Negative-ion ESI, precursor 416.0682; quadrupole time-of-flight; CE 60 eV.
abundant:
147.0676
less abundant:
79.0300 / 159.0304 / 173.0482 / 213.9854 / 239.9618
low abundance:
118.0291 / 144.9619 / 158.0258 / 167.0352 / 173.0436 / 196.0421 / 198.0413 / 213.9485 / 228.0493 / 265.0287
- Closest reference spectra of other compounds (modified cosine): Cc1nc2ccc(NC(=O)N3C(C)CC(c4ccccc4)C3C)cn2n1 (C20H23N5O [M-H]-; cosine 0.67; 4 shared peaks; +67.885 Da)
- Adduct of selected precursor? [M-H]-
- Formula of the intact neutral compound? C19H17Cl2N5O2
- Compute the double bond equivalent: 13
- Canonical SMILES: Cc1nc2ccc(NC(=O)C3CCCN3C(=O)c3ccc(Cl)c(Cl)c3)cn2n1
